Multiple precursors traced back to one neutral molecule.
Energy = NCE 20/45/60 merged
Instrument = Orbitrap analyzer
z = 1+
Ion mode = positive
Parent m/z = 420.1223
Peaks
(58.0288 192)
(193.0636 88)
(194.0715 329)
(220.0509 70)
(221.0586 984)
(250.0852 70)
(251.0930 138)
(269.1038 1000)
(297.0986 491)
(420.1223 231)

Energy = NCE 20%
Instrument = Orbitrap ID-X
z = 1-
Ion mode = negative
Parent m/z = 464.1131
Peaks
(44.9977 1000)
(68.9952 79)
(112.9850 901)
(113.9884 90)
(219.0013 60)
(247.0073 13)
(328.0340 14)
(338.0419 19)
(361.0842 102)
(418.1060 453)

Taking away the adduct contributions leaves 419.1150 from 420.1223 as [M+H]+; 419.1149 from 464.1131 as [M+HCOO]-.
Q: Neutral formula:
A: C22H18ClN5O2
Q: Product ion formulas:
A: from the [M+HCOO]- precursor, 418.1060 C22H17ClN5O2-
Q: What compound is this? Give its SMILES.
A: CNC(=O)c1ccc(-c2cnc3cnc(C(=O)N(C)c4ccc(Cl)cc4)cn23)cc1
